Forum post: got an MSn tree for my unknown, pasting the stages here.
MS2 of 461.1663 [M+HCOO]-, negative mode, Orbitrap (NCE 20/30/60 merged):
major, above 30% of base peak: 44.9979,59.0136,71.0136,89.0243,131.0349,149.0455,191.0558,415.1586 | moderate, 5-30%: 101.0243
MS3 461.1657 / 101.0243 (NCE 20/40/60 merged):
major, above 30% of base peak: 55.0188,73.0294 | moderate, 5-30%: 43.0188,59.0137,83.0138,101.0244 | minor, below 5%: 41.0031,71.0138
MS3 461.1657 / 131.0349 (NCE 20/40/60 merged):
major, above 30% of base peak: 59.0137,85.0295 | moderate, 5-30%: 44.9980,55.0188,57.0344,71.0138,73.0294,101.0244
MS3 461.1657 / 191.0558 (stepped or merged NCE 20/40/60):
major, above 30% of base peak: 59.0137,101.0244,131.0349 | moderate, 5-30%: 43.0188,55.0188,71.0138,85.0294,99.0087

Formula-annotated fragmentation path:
C20H29O12-, minus C16H24O9 gives C4H5O3-
C20H29O12-, minus C15H22O8 gives C5H7O4-
C20H29O12-, minus C13H18O6 gives C7H11O6-
Question: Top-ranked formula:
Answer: C19H28O10
Question: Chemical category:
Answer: Carbohydrates and carbohydrate conjugates
Question: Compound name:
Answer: 2-Phenylethyl beta-primeveroside
Question: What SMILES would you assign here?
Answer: O1CC(O)C(O)C(O)C1OCC1OC(OCCc2ccccc2)C(O)C(O)C1O
